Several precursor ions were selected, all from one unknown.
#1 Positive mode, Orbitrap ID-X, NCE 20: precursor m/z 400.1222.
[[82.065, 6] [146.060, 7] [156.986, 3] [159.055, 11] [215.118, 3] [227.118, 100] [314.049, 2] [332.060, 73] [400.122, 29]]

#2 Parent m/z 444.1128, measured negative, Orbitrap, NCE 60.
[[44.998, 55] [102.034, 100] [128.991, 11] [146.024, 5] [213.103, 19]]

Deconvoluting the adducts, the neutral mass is 399.1149 from 400.1222 as [M+H]+, 399.1146 from 444.1128 as [M+HCOO]-.
formula: C21H19ClFN3O2
fragments: from the [M+HCOO]- precursor, 213.103 C13H13N2O-; 128.991 C6H3ClF-
smiles: c1cccc2c(CNC(=O)c3c(F)cccc3Cl)nn(C3CCCC3)c(=O)c12
